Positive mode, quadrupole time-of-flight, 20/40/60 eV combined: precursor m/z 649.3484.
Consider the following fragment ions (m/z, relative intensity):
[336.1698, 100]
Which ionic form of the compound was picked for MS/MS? [2M+Na]+
Candidate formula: C18H23N3O2
What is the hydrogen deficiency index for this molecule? 9
